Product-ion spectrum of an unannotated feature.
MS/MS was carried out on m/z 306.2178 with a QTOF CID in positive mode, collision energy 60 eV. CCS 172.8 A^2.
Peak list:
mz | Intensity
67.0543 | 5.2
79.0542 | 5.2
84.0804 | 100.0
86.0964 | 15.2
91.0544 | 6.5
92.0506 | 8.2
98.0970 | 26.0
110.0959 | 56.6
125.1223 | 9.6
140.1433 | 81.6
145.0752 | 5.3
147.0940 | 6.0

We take [M+H]+, so the intact neutral weighs 306.2178 - 1.0073 = 305.2105 Da.
Taking C17H27N3O2 from the 9 candidates at 10 ppm (+0.6 ppm error, RDBE 6).
Fragment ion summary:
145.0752 C9H9N2+, loss of C8H19NO2
140.1433 C9H18N+, loss of C8H10N2O2
110.0959 C7H12N+, loss of C10H16N2O2
98.0970 C6H12N+, loss of C11H16N2O2
92.0506 C6H6N+, loss of C11H22N2O2
86.0964 C5H12N+, loss of C12H16N2O2
84.0804 C5H10N+, loss of C12H18N2O2; tetrahydropyridinium (piperidine type)
Which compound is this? 2-hydroxy-N-(3-{[1-(2-methylpropyl)piperidin-4-yl]amino}phenyl)acetamide, C17H27N3O2, SMILES CC(C)CN1CCC(Nc2cccc(NC(=O)CO)c2)CC1.
